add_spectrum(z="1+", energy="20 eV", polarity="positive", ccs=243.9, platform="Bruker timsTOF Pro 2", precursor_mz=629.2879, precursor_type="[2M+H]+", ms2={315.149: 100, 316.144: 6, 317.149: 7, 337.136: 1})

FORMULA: C13H22N4O3S
RDBE: 5
